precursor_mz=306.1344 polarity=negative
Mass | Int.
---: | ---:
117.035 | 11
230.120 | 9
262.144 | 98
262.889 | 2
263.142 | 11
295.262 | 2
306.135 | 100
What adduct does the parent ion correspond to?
[M-H]-
Formulas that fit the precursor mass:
C14H23F2NO2S (-0.3 ppm), C16H21NO5 (-1.0 ppm), C10H22N5O4P (+2.4 ppm), C13H22FNO6 (-4.7 ppm); 25 CHNOPSFCl formulas within 10 ppm
Molecular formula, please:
C16H21NO5
Formula, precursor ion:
C16H20NO5-
DBE:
7
Functional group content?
carboxylic acid; amide; methoxy; benzene ring; pyrrolidine
Deduced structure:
COCC1CC(OC)CN1C(=O)Cc1ccc(C(=O)O)cc1
What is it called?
4-{2-[(2S,4S)-4-methoxy-2-(methoxymethyl)pyrrolidin-1-yl]-2-oxoethyl}benzoic acid
MS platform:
Bruker timsTOF Pro 2
Which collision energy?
stepped 20/40/60 eV
Collision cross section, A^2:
190.2
